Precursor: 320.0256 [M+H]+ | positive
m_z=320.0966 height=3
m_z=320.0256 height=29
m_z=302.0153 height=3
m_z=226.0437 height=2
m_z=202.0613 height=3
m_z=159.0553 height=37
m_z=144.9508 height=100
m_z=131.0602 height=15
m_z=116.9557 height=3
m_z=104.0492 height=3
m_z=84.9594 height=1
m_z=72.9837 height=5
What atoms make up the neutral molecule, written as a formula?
C14H10ClN3O2S
Top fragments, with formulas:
202.0613 C10H8N3O2+, 159.0553 C9H7N2O+, 144.9508 C5H2ClOS+, 131.0602 C8H7N2+, 116.9557 C4H2ClS+
Can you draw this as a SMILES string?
O=C(NCc1nccnc1-c1ccoc1)c1ccc(Cl)s1
Instrument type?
Orbitrap ID-X
Energy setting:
stepped or merged NCE 20/30/60
